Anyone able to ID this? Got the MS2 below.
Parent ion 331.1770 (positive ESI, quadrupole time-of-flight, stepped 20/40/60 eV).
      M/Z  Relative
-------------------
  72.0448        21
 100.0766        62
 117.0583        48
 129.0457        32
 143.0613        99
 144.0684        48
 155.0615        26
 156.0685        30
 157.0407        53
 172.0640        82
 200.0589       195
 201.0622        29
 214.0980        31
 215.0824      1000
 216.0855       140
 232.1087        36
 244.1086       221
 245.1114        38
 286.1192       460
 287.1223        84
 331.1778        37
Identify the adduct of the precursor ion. [M+H]+. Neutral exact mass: 330.1692. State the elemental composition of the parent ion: C17H23N4O3+. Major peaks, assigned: 286.1192 C15H16N3O3+; 244.1086 C13H14N3O2+; 215.0824 C12H11N2O2+. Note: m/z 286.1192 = C15H16N3O3+. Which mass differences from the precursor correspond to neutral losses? C2H7N (dimethylamine or ethylamine) to 286.1192. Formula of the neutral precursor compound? C17H22N4O3. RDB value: 9. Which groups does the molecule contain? amide, methoxy, benzene ring, pyrazole. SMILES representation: n1c(C(=O)NCCC(=O)N(C)C)ccn1-c1cc(C)ccc1OC.
